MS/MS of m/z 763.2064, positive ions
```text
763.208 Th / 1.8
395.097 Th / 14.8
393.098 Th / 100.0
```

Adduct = [2M+Na]+
Formula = C20H19ClN2O3
Instrument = Bruker timsTOF Pro 2
Collision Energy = 20 eV
Ccs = 264.5
